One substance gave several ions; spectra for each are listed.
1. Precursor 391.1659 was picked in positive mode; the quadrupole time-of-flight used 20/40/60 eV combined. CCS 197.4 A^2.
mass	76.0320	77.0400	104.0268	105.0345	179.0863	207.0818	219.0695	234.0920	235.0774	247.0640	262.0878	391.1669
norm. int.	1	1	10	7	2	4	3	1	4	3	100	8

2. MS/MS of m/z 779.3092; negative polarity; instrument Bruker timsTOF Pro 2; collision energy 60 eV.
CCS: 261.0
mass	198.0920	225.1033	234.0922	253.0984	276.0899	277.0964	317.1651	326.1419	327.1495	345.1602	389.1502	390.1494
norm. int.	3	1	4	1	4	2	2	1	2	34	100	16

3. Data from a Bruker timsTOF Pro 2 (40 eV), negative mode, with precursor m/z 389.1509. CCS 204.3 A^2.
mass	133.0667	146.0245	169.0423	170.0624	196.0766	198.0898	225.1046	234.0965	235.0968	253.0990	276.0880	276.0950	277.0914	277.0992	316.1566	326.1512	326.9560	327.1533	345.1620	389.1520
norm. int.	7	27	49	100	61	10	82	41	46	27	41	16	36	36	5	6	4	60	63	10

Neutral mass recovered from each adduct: 390.1586 from 391.1659 as [M+H]+, 390.1582 from 779.3092 as [2M-H]-, 390.1582 from 389.1509 as [M-H]-.
- Based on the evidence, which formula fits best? C23H22N2O4
- Note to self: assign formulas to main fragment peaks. from the [2M-H]- precursor, 389.1502 C23H21N2O4-; 345.1602 C22H21N2O2-; 234.0922 C16H12NO-; 198.0920 C13H12NO-
- Give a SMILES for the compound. Cc1ccc(-c2cnc(-c3ccccc3C(=O)N3CCC(C(=O)O)CC3)o2)cc1
